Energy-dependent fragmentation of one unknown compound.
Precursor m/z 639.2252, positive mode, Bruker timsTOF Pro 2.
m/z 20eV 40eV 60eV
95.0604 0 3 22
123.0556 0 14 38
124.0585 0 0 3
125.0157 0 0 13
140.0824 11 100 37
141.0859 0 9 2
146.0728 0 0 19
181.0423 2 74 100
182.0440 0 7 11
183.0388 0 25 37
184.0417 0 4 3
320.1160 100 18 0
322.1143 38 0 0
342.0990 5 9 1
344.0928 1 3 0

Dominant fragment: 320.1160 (C16H19ClN3O2+) at low energy, 181.0423 (C10H10ClO+) at high energy.
Precursor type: [2M+H]+
Major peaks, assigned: 320.1160 C16H19ClN3O2+, 181.0423 C10H10ClO+, 140.0824 C6H10N3O+, 125.0157 C7H6Cl+, 123.0556 C6H7N2O+, 95.0604 C5H7N2+
Assigned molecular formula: C16H18ClN3O2
In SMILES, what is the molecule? Cc1cc(CC(=O)NC2CCCOc3cc(Cl)ccc32)n[nH]1
